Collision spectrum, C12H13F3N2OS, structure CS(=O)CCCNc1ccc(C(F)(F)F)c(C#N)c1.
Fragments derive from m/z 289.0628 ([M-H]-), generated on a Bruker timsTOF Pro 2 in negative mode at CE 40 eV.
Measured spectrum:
> 68.996  0.13 [CF3-]
> 83.991  0.04 [C3H2NS-]
> 139.029  0.05
> 158.027  0.09
> 158.041  0.17
> 159.036  1.00 [C9H4FN2-]
> 165.046  0.26
> 169.040  0.09
> 170.022  0.15 [C8H3F3N-]
> 172.045  0.19 [C10H5FN2-]
> 183.016  0.05 [C8H2F3N2-]
> 185.052  0.89 [C11H6FN2-]
> 197.016  0.21
> 205.061  0.07
> 225.065  0.14 [C11H8F3N2-]
> 237.027  0.05
CCS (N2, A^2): 157.9
